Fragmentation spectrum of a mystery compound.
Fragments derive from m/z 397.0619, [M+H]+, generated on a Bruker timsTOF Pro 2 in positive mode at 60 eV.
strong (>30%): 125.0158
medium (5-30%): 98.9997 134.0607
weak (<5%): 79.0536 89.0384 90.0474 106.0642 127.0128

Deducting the [M+H]+ adduct from the precursor gives 397.0619 - 1.0073 = 396.0546 Da.
Elemental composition C17H17ClN2O5S (-0.1 ppm, RDBE 10), picked from 229 formulas within 10 ppm.
Assign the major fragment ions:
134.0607 C8H8NO+, loss of C9H10ClNO4S
125.0158 C7H6Cl+, loss of C10H12N2O5S; chlorobenzyl
89.0384 C7H5+, loss of C10H13ClN2O5S
Q: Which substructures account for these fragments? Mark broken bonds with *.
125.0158 *Cc1ccc(Cl)cc1
89.0384 *Cc1ccc(*)cc1
Conclusion: 2-{N-[(4-chlorophenyl)methyl]-1-[4-(methylsulfamoyl)phenyl]formamido}acetic acid, C17H17ClN2O5S, CNS(=O)(=O)c1ccc(C(=O)N(CC(=O)O)Cc2ccc(Cl)cc2)cc1.
